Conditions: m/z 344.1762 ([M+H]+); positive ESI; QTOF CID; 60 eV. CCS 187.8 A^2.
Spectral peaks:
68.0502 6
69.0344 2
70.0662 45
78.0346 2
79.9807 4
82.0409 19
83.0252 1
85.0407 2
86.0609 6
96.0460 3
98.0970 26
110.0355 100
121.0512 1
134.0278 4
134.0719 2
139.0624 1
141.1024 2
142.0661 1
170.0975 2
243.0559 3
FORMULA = C14H25N5O3S
GROUPS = sulfonamide; urea; pyrrolidine; pyrazole
SMILES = CCNS(=O)(=O)C1CCN(C(=O)Nc2cnn(C(C)(C)C)c2)C1
